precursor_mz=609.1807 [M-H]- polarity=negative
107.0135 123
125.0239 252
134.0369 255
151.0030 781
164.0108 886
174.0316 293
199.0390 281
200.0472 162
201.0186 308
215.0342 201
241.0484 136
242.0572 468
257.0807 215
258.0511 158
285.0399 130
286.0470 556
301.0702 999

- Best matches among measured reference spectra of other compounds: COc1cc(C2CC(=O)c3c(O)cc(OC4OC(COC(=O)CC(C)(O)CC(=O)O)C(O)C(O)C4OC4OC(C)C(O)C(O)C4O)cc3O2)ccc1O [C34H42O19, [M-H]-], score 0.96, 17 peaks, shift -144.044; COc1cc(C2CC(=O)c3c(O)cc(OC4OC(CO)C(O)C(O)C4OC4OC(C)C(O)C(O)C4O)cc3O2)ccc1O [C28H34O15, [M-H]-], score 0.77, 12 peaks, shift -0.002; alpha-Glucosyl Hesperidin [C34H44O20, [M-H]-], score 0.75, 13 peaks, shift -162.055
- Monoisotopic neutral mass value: 610.1898
- Formula: C28H34O15
- Determine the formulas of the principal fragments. 301.0702 C16H13O6-; 286.0470 C15H10O6-; 242.0572 C14H10O4-; 164.0108 C8H4O4-; 151.0030 C7H3O4-
- Class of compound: Flavonoid glycosides
- What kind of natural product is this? Shikimates and Phenylpropanoids > Flavonoids > Flavanones
- What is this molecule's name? Neohesperidin
- Report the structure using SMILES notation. COc1ccc(C2CC(=O)c3c(O)cc(OC4OC(CO)C(O)C(O)C4OC4OC(C)C(O)C(O)C4O)cc3O2)cc1O
- Which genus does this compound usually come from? Citrus
- MS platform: Orbitrap ID-X
- Collision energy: NCE 60%
